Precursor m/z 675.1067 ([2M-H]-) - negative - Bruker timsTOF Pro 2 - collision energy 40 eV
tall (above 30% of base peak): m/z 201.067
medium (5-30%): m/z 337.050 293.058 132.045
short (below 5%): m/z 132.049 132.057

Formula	C14H14N2O6S
Fragments	201.067 C11H9N2O2-, 132.045 C8H6NO-
Groups	carboxylic acid, amide, sulfone, pyridine, furan
Smiles	O=C(O)C1CS(=O)(=O)CCN1C(=O)c1cc2nc(C)ccc2o1
